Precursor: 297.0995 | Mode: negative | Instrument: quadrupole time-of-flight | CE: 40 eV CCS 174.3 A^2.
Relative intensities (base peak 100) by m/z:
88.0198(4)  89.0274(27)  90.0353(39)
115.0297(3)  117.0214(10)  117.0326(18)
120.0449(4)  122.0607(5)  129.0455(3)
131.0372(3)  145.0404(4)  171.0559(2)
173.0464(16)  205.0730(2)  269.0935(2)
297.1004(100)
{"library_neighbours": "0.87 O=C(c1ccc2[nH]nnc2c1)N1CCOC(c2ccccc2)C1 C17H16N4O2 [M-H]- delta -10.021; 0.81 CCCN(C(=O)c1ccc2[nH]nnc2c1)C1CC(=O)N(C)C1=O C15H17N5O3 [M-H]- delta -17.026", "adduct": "[M-H]-", "formula": "C15H14N4O3", "precursor_ion": "C15H13N4O3-", "rdbe": "11", "smiles": "O=C(c1ccc2[nH]nnc2c1)N1CCOC(c2ccco2)C1"}
